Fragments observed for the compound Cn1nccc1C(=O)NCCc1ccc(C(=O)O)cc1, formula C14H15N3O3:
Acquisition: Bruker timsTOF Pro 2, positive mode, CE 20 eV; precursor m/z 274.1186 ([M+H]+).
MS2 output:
83.061 (4, C4H7N2+), 105.070 (3, C8H9+), 109.040 (13, C5H5N2O+), 119.049 (2, C8H7O+), 131.050 (100, C9H7O+), 148.076 (3, C9H10NO+), 149.061 (5, C9H9O2+), 256.109 (39, C14H14N3O2+), 274.119 (30, C14H16N3O3+)
